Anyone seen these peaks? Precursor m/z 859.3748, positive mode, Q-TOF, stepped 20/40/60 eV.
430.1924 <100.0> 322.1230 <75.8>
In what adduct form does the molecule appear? [2M+H]+. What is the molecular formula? C21H27N5O3S. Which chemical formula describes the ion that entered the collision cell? C42H55N10O6S2+. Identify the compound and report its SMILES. CCN(CC)S(=O)(=O)c1ccc2c(c1)nc(CCC(=O)Nc1cc(C)ccn1)n2C.
